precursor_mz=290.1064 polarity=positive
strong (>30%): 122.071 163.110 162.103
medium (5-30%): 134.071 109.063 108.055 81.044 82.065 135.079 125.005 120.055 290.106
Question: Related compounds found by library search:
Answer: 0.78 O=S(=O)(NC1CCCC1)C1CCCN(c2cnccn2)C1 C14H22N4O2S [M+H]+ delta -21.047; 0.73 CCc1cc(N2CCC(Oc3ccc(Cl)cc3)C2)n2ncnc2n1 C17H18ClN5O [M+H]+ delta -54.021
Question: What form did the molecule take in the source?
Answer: [M+H]+
Question: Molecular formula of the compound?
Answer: C15H16ClN3O
Question: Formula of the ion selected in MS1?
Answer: C15H17ClN3O+
Question: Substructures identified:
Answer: benzene ring; piperidine; aryl chloride
Question: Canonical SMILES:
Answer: Clc1ccccc1OC1CCN(c2cnccn2)CC1
Question: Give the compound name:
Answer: 2-[4-(2-chlorophenoxy)-1-piperidinyl]pyrazine
Question: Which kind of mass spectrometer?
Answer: Orbitrap ID-X
Question: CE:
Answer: 45% (normalized)
